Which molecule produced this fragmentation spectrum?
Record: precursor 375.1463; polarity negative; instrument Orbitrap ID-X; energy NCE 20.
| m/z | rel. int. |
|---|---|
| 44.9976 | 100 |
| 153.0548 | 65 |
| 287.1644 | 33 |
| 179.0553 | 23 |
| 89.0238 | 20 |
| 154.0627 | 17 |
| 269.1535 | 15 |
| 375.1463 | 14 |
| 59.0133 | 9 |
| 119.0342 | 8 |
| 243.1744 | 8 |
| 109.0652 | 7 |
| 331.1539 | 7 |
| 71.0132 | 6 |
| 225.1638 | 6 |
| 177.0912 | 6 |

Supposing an [M-H]- ion, M works out to 375.1463 + 1.0073 = 376.1536 Da.
52 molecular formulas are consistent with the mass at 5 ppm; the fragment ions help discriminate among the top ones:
C13H21F5N4O3 +0.5 ppm, 83%
C17H25FO8 +0.6 ppm, 94%
C13H24N6O5S +1.8 ppm, 89%
C20H24O7 +3.7 ppm, 100%
Unlike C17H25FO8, C20H24O7 can explain m/z 269.1535, namely as C18H21O2-.
Result: C20H24O7 explains the most MS/MS signal at +3.7 ppm, RDBE 9.
My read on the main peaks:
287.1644 C18H23O3-, loss of C2O4
269.1535 C18H21O2-, loss of C2H2O5
154.0627 C8H10O3-, loss of C12H13O4
153.0548 C8H9O3-, loss of C12H14O4
44.9976 CHO2-, loss of C19H22O5
Suggested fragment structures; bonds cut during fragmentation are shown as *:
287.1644 *C(C)=CC=CC1(C)OC(=O)C23CC=C(*)CCC2(O)C1CC3
154.0627 *OC(*)(C)C=CC=C(C)C(=O)O
153.0548 *OC(*)(C)C=CC=C(C)C(=O)O
Output: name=Demethoxydeacetoxypseudolaric acid b; formula=C20H24O7; smiles=CC(=CC=CC1(C)OC(=O)C23CC=C(C(=O)O)CCC2(O)C1CC3)C(=O)O
